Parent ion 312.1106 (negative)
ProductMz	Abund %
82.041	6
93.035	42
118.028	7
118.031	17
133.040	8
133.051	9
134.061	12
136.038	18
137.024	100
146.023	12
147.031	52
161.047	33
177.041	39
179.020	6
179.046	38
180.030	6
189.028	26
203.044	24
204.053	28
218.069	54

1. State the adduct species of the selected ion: [M-H]-
2. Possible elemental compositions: C15H15N5O3 (+1.2 ppm), C9H17F2N5O5 (-6.1 ppm), C8H20FN7OS2 (+7.7 ppm); 36 CHNOPSFCl formulas within 10 ppm
3. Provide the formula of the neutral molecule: C15H15N5O3
4. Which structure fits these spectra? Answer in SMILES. Cn1c(=O)c2c(nc3n2CCN3c2ccccc2O)n(C)c1=O
5. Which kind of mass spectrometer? Bruker timsTOF Pro 2
6. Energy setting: 60 eV
7. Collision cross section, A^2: 174.4
